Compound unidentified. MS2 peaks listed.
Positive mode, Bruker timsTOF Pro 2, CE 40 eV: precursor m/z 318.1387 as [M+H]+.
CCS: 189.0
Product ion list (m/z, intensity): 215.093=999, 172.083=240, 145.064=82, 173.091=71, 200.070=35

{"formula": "C15H19N5OS", "smiles": "CC(NC(=O)N1CCSCC1)c1ccc(-n2cncn2)cc1"}
